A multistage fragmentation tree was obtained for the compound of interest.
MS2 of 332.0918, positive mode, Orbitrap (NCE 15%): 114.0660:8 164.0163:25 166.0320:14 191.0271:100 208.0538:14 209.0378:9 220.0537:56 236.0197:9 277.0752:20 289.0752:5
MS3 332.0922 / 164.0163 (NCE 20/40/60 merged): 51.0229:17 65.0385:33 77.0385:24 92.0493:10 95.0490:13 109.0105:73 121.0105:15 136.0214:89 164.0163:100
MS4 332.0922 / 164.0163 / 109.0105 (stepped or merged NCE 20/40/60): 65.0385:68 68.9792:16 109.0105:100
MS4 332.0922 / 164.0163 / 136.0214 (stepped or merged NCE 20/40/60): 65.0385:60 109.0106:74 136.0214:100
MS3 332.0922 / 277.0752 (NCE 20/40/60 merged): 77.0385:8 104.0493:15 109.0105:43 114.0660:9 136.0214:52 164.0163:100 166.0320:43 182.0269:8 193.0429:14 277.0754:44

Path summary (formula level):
C13H14N7O2S+, minus C5H8N6O gives C8H6NOS+, minus C2HNO gives C6H5S+
C13H14N7O2S+, minus C5H8N6O gives C8H6NOS+, minus CO gives C7H6NS+
Q: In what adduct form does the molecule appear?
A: [M+H]+
Q: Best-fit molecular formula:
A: C13H13N7O2S
Q: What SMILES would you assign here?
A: O=C(NCc1nc(C)no1)c1c(-n2cnnn2)sc2c1CCC2
